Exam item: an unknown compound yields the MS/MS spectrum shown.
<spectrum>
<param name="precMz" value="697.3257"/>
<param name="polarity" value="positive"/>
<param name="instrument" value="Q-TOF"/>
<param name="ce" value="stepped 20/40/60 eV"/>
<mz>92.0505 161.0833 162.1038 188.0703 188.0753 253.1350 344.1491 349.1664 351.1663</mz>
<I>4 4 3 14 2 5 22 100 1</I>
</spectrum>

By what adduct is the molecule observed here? [2M+H]+. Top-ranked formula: C20H20N4O2. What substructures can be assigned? amide, nitrile, benzene ring, pyridine, indole. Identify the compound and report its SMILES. CCOc1ccc2cc(C(=O)N(CCC#N)Cc3cccnc3)[nH]c2c1.
